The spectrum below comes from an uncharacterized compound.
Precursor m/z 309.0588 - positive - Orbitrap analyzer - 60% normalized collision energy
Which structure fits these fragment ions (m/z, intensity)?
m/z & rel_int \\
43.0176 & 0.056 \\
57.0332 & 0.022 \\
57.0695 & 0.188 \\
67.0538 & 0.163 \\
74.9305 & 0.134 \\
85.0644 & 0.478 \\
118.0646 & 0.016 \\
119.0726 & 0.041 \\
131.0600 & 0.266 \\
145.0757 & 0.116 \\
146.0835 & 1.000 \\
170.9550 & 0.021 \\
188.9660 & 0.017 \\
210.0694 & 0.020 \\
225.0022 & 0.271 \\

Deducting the [M+H]+ adduct from the precursor gives 309.0588 - 1.0073 = 308.0515 Da.
Elemental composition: C14H17BrN2O, -2.9 ppm, RDBE 7.
How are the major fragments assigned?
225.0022 C9H10BrN2+, loss of C5H8O
146.0835 C9H10N2+, loss of C5H8BrO
145.0757 C9H9N2+, loss of C5H9BrO
85.0644 C5H9O+, loss of C9H9BrN2
67.0538 C5H7+, loss of C9H11BrN2O
57.0695 C4H9+, loss of C10H9BrN2O; butyl cation
43.0176 C2H3O+, loss of C12H15BrN2
Putative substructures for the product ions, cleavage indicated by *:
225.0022 *n1ncc2c(Br)c(C)c(C)cc21
146.0835 *c1c(C)c(C)cc2c1cnn2*
145.0757 *c1c(C)c(C)cc2c1cnn2*
85.0644 *C1CCCCO1
The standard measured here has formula C14H17BrN2O and structure Cc1cc2c(cnn2C2CCCCO2)c(Br)c1C.
